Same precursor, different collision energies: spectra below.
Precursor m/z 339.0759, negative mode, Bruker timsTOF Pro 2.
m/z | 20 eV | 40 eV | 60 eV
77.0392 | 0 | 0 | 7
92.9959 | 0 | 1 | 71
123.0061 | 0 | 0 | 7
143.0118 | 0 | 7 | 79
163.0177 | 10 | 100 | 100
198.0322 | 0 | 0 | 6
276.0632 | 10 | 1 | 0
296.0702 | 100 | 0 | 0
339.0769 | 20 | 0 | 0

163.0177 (C7H3F4-) becomes the base peak at high energy, while 296.0702 (C15H10F4NO-) holds that role at low energy.
Which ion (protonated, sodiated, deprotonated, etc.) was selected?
[M-H]-
Which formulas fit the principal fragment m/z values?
296.0702 C15H10F4NO-, 276.0632 C15H9F3NO-, 163.0177 C7H3F4-, 143.0118 C7H2F3-
What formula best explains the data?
C16H12F4N2O2
Structure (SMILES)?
NC(=O)C(NC(=O)c1ccc(F)c(C(F)(F)F)c1)c1ccccc1
